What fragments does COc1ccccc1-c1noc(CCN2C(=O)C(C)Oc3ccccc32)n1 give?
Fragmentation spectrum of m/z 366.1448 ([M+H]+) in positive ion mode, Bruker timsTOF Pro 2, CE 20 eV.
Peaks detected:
148.0767,18.0%|149.0726,12.5%|176.0716,70.8%|203.0824,39.4%|218.0819,100.0%|366.1460,10.7%
Ion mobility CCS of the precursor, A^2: 182.1
